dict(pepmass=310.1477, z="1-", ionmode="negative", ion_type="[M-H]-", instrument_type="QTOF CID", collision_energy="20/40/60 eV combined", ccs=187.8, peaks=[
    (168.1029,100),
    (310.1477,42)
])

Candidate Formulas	C16H25NO3S (-1.7 ppm), C13H26FNO4S (-5.4 ppm), C13H24ClF2N3O (-8.4 ppm); 26 CHNOPSFCl formulas within 10 ppm
Formula	C16H25NO3S
Fragments	168.1029 C9H14NO2-
Name	1-[2-(thian-4-yl)acetyl]-octahydro-1H-indole-2-carboxylic acid
Smiles	O=C(O)C1CC2CCCCC2N1C(=O)CC1CCSCC1
